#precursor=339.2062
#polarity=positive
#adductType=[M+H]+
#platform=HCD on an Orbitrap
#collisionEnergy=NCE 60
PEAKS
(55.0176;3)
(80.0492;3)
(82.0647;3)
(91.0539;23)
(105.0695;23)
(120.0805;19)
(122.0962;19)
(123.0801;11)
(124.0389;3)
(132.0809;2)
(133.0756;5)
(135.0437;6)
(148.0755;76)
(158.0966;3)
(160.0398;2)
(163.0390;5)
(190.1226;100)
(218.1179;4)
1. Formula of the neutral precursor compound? C21H26N2O2
2. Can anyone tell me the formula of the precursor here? C21H27N2O2+
3. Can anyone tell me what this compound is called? N,N'-bis(2,3-dimethylphenyl)pentanediamide
4. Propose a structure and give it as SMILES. c1cc(C)c(C)c(NC(=O)CCCC(=O)Nc2cccc(C)c2C)c1
